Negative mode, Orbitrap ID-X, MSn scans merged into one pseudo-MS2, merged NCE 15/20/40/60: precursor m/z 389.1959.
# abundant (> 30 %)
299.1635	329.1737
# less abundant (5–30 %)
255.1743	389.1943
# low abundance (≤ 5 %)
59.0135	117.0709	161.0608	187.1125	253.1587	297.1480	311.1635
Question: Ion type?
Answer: [M-H]-
Question: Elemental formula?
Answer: C22H30O6
Question: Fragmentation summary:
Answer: 329.1737 C20H25O4-; 311.1635 C20H23O3-; 299.1635 C19H23O3-; 255.1743 C18H23O-; 59.0135 C2H3O2-
Question: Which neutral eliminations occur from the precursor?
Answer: C2H4O2 (acetic acid) to 329.1737
Question: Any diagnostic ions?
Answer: 59.0135 = acetate or sugar cross-ring ion
Question: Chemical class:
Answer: Prenol lipids / Diterpenoids
Question: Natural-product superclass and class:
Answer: Terpenoids / Diterpenoids
Question: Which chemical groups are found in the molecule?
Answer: carboxylic acid; ester; alcohol; furan
Question: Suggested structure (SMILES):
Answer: CC(=O)OC1C=C(C(=O)O)C2(CO)CCC(C)C(C)(CCc3ccoc3)C2C1
Question: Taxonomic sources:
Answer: Baccharis halimifolia
